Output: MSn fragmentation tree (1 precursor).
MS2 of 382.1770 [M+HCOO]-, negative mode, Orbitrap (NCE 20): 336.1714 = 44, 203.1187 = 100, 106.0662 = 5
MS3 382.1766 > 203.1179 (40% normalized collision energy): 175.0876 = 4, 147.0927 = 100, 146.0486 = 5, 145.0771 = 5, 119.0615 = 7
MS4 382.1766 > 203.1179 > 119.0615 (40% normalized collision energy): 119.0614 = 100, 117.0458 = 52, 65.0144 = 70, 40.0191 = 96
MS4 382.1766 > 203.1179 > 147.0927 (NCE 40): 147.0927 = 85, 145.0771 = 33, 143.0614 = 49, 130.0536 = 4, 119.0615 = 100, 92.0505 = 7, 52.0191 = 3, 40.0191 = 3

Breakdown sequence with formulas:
C21H24N3O4- -(C9H9NO3)-> C12H15N2O- -(C5H8O)-> C7H7N2-
C21H24N3O4- -(C9H9NO3)-> C12H15N2O- -(C3H4O)-> C9H11N2-
formula: C20H23N3O2
smiles: N1(C(=O)CC)CCCc2ccc(NC(=O)Nc3cccc(C)c3)cc21
